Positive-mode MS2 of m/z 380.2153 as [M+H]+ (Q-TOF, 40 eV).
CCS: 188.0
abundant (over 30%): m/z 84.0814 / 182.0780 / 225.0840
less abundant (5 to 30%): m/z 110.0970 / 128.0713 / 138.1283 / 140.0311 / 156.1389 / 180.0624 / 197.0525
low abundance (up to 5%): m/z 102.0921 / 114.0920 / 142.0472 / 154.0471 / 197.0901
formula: C20H27F2N3O2
smiles: O=C(NC1CCN(c2c(F)cccc2F)C1)N1CCCC(OC2CCC2)C1
